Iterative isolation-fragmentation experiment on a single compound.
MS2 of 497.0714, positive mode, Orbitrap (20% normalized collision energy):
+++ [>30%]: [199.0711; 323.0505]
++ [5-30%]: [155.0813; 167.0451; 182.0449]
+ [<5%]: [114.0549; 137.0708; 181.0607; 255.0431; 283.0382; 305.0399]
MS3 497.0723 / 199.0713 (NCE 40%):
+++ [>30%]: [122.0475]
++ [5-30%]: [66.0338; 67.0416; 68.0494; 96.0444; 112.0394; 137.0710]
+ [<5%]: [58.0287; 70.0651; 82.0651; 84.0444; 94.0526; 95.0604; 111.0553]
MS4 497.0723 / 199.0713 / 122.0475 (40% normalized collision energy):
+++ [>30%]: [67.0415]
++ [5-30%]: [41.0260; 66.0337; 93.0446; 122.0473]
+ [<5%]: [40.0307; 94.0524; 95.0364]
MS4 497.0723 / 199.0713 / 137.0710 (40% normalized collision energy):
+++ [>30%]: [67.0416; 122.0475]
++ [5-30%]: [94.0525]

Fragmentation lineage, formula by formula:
C15H19F2N6O7S2+, minus C7H8F2N4O3S2 gives C8H11N2O4+, minus C2H5O3 gives C6H6N2O+
{"adduct": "[M+H]+", "formula": "C15H18F2N6O7S2", "smiles": "COC1(NC(=O)CSC(F)F)C(=O)N2C(C(=O)O)=C(CSc3nnnn3CCO)COC21", "name": "Flomoxef"}
